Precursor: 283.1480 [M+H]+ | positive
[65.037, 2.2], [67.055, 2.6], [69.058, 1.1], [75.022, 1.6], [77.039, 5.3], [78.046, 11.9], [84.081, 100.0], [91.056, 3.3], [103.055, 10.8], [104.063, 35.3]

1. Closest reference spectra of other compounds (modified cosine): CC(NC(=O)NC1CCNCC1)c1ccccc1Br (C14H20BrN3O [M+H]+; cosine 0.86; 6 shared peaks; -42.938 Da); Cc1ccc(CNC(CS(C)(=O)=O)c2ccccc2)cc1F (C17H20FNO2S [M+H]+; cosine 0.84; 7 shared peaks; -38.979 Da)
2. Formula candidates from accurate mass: C14H22N2O2S (+1.9 ppm), C11H20F2N2O4 (+5.7 ppm), C7H19FN8OS (+7.3 ppm); 21 CHNOPSFCl formulas within 10 ppm
3. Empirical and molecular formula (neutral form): C14H22N2O2S
4. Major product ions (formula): 104.063 C8H8+, 103.055 C8H7+, 84.081 C5H10N+, 78.046 C6H6+, 77.039 C6H5+
5. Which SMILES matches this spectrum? CS(=O)(=O)Cc1ccc(CNC2CCCNC2)cc1
6. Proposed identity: N-{[4-(methanesulfonylmethyl)phenyl]methyl}piperidin-3-amine
7. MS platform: Bruker timsTOF Pro 2
8. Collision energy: 60 eV
9. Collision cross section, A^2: 158.1
